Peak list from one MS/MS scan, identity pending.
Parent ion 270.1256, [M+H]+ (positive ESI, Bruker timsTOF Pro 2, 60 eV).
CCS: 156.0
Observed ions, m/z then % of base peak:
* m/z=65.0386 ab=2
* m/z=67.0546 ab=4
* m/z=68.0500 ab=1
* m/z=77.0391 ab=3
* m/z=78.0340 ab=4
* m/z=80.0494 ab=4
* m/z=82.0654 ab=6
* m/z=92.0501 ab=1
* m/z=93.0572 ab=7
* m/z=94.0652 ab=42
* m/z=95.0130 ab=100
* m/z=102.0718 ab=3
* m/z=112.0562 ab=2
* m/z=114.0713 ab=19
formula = C12H16FN3O3
smiles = NC(=O)CN1CC(F)CC1CNC(=O)c1ccco1
name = N-{[(2S,4S)-1-(carbamoylmethyl)-4-fluoropyrrolidin-2-yl]methyl}furan-2-carboxamide
